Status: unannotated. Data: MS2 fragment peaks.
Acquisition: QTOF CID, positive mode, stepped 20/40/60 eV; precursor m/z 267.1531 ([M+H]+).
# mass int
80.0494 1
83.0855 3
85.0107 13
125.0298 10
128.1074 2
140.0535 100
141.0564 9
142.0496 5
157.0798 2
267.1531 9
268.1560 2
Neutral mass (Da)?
266.1453
Identify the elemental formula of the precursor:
C14H23N2OS+
List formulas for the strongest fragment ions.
140.0535 C7H10NS+, 125.0298 C6H7NS+
Assignment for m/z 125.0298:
C6H7NS+
To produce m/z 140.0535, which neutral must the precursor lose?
C7H13NO
Formula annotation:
C14H22N2OS
Compute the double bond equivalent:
5
Which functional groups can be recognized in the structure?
amide, thiazole
Proposed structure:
CCc1nc(C(C)NC(=O)CC2CCCC2)cs1
Known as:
2-cyclopentyl-N-[1-(2-ethyl-1,3-thiazol-4-yl)ethyl]acetamide
